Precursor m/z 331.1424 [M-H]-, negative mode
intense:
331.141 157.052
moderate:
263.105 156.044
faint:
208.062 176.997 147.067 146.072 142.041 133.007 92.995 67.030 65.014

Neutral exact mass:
332.1498
Chemical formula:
C17H16N8
Compound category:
Organoheterocyclic compounds / Benzimidazoles
Substructure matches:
aniline nitrogen, benzene ring, imidazole, pyrazole, pyrimidine
Structure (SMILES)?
c1cc(Nc2cc(C3CC3)[nH]n2)nc(Nc2ccc3nc[nH]c3c2)n1
Instrument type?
Orbitrap ID-X
Energy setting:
NCE 20/45/60 merged
